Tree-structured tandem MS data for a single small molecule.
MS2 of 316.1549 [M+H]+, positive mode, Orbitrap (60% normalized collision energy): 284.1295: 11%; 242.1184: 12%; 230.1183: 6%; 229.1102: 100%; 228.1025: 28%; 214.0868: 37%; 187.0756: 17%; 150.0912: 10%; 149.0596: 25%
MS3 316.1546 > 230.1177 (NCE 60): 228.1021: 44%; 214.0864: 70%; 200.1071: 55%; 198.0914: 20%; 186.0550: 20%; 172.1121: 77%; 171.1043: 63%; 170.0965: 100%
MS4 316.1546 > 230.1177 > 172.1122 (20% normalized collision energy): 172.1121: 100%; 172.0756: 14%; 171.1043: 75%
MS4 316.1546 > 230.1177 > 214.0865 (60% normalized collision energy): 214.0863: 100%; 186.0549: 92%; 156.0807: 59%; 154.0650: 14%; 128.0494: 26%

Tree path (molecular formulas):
C18H22NO4+ -(C4H6O2)-> C14H16NO2+ -(C2H2O2)-> C12H14N+
C18H22NO4+ -(C4H6O2)-> C14H16NO2+ -(CH4)-> C13H12NO2+
Q: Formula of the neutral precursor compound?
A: C18H21NO4
Q: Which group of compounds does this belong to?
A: Alkaloids and derivatives / Cephalotaxus alkaloids
Q: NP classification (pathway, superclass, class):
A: Alkaloids > Tyrosine alkaloids > Cephalotaxus alkaloids
Q: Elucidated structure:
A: COC1=CC23CCCN2CCc2cc4c(cc2C3C1O)OCO4
Q: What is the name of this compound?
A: Cephalotaxine
